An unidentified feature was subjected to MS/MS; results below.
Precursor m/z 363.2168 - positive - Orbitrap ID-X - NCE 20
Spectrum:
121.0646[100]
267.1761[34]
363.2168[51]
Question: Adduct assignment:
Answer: [M+H]+
Question: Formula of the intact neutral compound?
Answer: C21H30O5
Question: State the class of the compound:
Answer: Lipids and lipid-like molecules > Steroids and steroid derivatives > Hydroxysteroids
Question: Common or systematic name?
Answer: hydrocortisone
Question: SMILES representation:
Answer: CC12CCC(=O)C=C1CCC1C2C(O)CC2(C)C1CCC2(O)C(=O)CO
Question: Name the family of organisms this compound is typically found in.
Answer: Hominidae
